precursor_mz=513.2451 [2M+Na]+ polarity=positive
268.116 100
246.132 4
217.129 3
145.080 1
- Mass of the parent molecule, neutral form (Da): 245.1277
- What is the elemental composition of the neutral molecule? C12H15N5O
- Product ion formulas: 268.116 C12H15N5NaO+
- Instrument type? Bruker timsTOF Pro 2
- Energy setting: 20 eV
